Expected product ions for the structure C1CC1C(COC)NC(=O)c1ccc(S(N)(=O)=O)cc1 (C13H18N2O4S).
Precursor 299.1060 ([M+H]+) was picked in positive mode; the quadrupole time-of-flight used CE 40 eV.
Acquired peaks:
75.0242	32	C6H3+
120.0452	231	C7H6NO+
121.0291	233
138.9837	32	C6H3O2S+
156.0123	104	C6H6NO2S+
183.0241	104	C7H7N2O2S+
184.0071	999	C7H6NO3S+
201.0333	63	C7H9N2O3S+
Ion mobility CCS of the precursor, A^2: 172.6
